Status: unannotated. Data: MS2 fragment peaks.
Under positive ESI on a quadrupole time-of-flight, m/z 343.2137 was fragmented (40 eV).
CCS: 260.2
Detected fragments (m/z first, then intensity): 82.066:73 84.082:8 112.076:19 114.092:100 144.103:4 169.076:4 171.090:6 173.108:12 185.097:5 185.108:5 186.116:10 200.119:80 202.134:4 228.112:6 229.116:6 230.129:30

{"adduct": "[M+H]+", "formula": "C19H26N4O2", "groups": "amide; methoxy; tertiary amine; aniline nitrogen; benzene ring; pyridine; pyrrolidine", "smiles": "COC1CC(C(=O)NCc2cc(N(C)C)nc3ccccc23)N(C)C1"}
